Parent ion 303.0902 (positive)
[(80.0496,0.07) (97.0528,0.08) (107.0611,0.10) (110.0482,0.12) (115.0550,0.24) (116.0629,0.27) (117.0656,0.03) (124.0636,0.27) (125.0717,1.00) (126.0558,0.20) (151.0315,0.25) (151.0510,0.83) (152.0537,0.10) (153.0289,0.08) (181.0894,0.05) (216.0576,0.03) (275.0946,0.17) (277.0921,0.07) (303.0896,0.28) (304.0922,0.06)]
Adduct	[M+H]+
Neutral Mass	302.0822
Formula	C16H15ClN2O2
Groups	amide; benzene ring; pyridine; aryl chloride
Smiles	Cn1cc(NC(=O)C2(c3cccc(Cl)c3)CC2)ccc1=O
Name	1-(3-chlorophenyl)-N-(1-methyl-6-oxo-1,6-dihydropyridin-3-yl)cyclopropane-1-carboxamide
Instrument	Bruker timsTOF Pro 2
Collision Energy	40 eV
Ccs	176.4
